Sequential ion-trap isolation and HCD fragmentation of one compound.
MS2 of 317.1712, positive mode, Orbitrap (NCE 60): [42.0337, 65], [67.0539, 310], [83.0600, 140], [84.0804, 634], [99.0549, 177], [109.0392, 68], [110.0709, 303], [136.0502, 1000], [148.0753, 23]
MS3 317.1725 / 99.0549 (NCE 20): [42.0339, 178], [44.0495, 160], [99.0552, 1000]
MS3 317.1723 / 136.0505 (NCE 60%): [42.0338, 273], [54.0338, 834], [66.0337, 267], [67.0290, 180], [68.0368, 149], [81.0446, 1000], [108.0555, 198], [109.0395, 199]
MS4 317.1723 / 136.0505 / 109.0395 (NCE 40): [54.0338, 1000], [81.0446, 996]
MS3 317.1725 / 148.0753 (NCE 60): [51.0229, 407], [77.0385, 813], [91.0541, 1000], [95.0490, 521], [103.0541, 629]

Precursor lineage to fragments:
C15H21N6O2+, minus C11H14N4O gives C4H7N2O+
C15H21N6O2+, minus C9H15N3O gives C6H6N3O+, minus CHN gives C5H5N2O+
C15H21N6O2+, minus C6H11N5O gives C9H10NO+
- The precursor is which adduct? [M+H]+
- Which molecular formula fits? C15H20N6O2
- Proposed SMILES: Cc1ncc(NC(=O)NC2CCCC2Oc2cnn(C)c2)cn1
